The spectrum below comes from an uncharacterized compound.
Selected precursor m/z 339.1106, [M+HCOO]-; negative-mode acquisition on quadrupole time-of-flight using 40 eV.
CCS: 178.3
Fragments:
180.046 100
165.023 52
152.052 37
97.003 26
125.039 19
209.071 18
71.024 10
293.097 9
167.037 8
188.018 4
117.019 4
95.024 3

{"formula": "C13H15FN4O3", "smiles": "COc1cc(F)cc(CNC(=O)NCc2nc(C)no2)c1"}
